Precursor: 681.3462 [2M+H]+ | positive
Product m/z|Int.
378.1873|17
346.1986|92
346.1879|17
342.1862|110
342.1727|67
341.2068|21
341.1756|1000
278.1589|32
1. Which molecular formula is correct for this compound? C19H21FN4O
2. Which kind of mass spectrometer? Bruker timsTOF Pro 2
3. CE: 40 eV
4. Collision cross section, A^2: 259.1
